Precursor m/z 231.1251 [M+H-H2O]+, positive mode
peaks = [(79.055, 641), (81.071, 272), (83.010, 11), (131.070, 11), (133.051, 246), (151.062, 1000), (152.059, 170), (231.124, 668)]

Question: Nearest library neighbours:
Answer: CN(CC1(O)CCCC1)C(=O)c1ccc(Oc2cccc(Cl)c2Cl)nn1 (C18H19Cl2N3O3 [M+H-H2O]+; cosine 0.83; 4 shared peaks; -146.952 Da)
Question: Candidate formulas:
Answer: C10H21N2O3P (-2.4 ppm), C12H16N4O2 (+4.3 ppm), C12H24OS2 (+6.2 ppm), C11H20O6 (+9.7 ppm); 9 CHNOPSFCl formulas within 10 ppm
Question: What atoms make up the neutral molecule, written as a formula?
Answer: C12H16N4O2
Question: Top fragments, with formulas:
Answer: 151.062 C6H7N4O+, 133.051 C6H5N4+, 81.071 C6H9+, 79.055 C6H7+
Question: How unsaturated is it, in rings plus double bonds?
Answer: 7
Question: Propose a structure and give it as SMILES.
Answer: Cn1ncc2c(=O)n(CC3(O)CCCC3)cnc21
Question: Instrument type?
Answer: Bruker timsTOF Pro 2
Question: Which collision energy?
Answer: stepped 20/40/60 eV
Question: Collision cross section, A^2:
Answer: 152.5
